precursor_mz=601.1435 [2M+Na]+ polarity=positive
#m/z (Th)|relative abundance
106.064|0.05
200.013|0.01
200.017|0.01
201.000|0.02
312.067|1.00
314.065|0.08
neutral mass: 289.0773
formula: C15H15NO3S
precursor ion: C30H30N2NaO6S2+
rdbe: 9
smiles: O=C(NC1(C(=O)O)CCCC1)c1ccc2sccc2c1
instrument: Bruker timsTOF Pro 2
collision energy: 40 eV
ccs: 244.6
